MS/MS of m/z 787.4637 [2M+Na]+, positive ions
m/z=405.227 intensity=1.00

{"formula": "C22H30N4O2", "precursor_ion": "C44H60N8NaO4+", "instrument": "Bruker timsTOF Pro 2", "collision_energy": "40 eV", "ccs": "285.6"}
